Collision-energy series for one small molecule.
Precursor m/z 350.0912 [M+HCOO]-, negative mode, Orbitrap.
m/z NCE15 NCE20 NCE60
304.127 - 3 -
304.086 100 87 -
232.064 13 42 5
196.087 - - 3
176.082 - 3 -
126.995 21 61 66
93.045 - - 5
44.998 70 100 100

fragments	304.086 C15H15ClN3O2-; 232.064 C12H11ClN3-
formula	C15H16ClN3O2
smiles	Cc1cc(CNC(=O)C(C)Oc2cccc(Cl)c2)ncn1
